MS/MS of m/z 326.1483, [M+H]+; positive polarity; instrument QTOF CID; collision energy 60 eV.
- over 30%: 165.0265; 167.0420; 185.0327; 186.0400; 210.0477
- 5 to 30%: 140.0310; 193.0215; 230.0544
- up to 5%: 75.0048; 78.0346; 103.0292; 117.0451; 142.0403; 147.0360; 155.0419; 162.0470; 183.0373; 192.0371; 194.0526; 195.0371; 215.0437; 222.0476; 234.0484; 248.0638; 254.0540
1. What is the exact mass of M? 325.1402
2. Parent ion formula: C16H19F3N3O+
3. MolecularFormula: C16H18F3N3O
4. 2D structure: C(=O)(NCC1(C(C)C)CC1)c1ccc2nc(C(F)(F)F)cn2c1
